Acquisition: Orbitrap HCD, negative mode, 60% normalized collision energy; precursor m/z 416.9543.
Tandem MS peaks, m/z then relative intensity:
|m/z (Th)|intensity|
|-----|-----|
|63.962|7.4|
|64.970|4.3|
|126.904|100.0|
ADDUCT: [M+Cl]-
FORMULA: C11H15IN2O3S
GROUPS: sulfonamide; benzene ring; morpholine
SMILES: O=S(=O)(NCc1cccc(I)c1)N1CCOCC1
